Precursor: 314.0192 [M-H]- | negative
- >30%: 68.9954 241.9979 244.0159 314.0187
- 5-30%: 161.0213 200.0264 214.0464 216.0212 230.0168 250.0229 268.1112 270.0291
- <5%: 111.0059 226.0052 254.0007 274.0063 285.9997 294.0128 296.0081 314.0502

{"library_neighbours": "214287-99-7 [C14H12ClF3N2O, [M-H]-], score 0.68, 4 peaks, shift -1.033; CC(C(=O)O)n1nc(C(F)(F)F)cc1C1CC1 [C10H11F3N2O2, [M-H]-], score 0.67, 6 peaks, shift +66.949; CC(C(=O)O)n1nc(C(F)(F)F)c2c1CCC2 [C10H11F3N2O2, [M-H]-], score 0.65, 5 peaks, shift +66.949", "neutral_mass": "315.0274", "candidate_formulas": "C6H13ClF3N3O4S (-0.8 ppm), C10H16ClFNO3PS (+1.2 ppm), C14H9ClF3NO2 (-2.9 ppm); 42 CHNOPSFCl formulas within 5 ppm", "formula": "C14H9ClF3NO2", "fragments": "250.0229 C13H7ClF2N-, 244.0159 C13H7ClNO2-, 241.9979 C11H4ClF3N-, 230.0168 C13H6ClFN-, 68.9954 CF3-", "rdbe": "9", "class": "Benzoxazines", "np_class": "Alkaloids > Tryptophan alkaloids", "groups": "carbamate; benzene ring; trifluoromethyl; aryl chloride; alkyne", "smiles": "O=C1Nc2ccc(Cl)cc2C(C#CC2CC2)(C(F)(F)F)O1", "name": "efavirenz", "main_genus": "Stachybotrys", "instrument": "Orbitrap ID-X", "collision_energy": "NCE 20"}
